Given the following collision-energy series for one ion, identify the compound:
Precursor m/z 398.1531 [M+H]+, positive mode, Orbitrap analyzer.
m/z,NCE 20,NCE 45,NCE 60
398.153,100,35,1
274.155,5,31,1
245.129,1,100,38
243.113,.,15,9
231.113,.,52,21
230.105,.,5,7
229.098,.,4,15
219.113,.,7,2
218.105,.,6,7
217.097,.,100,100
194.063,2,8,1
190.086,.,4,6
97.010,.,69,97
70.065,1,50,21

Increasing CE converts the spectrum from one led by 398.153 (C21H24N3O3S+) to one led by 217.097 (C12H13N2O2+).
Fragments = 274.155 C15H20N3O2+; 245.129 C14H17N2O2+; 243.113 C14H15N2O2+; 231.113 C13H15N2O2+; 229.098 C13H13N2O2+; 217.097 C12H13N2O2+; 97.010 C5H5S+; 70.065 C4H8N+
Formula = C21H23N3O3S
Smiles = COc1ccc(-c2cc3n(n2)CCCN(C(=O)Cc2cccs2)C3)cc1OC
Name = 1-[2-(3,4-dimethoxyphenyl)-7,8-dihydro-4H-pyrazolo[1,5-a][1,4]diazepin-5(6H)-yl]-2-(2-thienyl)-1-ethanone
